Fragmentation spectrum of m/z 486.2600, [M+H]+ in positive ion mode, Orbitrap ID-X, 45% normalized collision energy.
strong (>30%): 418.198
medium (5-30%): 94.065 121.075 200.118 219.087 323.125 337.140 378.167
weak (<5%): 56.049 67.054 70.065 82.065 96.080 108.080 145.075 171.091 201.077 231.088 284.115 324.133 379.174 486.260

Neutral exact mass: 485.2539. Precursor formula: C27H32N7O2+. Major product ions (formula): 418.198 C22H24N7O2+; 378.167 C19H20N7O2+; 200.118 C12H14N3+. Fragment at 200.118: C12H14N3+. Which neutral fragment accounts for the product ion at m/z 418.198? C5H8. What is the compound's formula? C27H31N7O2. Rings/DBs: 16. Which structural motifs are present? ketone, tertiary amine, aniline nitrogen, pyridine, piperazine, pyrimidine, alkyne. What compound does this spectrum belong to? Palbociclib-propargyl. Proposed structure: C#CCN1CCN(c2ccc(Nc3ncc4c(C)c(C(C)=O)c(=O)n(C5CCCC5)c4n3)nc2)CC1.
